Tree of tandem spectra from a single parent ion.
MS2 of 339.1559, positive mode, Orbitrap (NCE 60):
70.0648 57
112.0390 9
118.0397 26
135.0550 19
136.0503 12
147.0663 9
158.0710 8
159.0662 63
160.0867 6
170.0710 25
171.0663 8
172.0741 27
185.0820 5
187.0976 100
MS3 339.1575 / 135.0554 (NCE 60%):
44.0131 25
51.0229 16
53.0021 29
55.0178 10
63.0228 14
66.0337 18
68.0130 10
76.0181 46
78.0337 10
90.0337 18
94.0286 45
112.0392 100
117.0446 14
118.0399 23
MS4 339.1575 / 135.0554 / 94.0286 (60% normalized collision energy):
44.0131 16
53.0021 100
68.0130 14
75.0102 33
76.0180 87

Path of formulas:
C17H19N6O2+, minus C10H12N4O gives C7H7N2O+, minus C2H3N gives C5H4NO+
{"adduct": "[M+H]+", "formula": "C17H18N6O2", "smiles": "CNC(=O)c1cc(OC2CCN(c3ncnc4[nH]ccc34)C2)ccn1"}
